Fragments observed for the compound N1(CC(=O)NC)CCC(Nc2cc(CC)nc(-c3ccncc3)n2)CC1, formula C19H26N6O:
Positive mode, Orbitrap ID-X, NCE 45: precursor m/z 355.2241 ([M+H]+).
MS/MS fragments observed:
# below 5%
153.1024, 55.0543
# 5-30%
101.0710, 253.1452, 201.1139, 84.0808, 44.0496, 155.1180, 124.0759
# above 30% of base peak
96.0809
